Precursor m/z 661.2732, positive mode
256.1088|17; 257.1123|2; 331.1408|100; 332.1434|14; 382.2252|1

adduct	[2M+H]+
neutral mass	330.1328
formula	C16H18N4O4
fragments	256.1088 C14H14N3O2+
smiles	Cc1nn(C)c(C)c1C(=O)Nc1ccc(C(=O)NCC(=O)O)cc1
instrument	Bruker timsTOF Pro 2
collision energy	20 eV
ccs	261.5
